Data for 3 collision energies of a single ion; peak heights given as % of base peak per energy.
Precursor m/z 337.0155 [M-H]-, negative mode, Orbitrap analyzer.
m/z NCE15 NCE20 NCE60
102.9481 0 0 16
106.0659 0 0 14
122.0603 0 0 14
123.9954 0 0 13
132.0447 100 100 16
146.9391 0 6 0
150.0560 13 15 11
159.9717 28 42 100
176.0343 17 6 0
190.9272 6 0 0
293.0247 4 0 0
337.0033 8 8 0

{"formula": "C15H12Cl2N2O3", "smiles": "O=C(O)Cc1ccc(NC(=O)Nc2ccc(Cl)cc2Cl)cc1"}
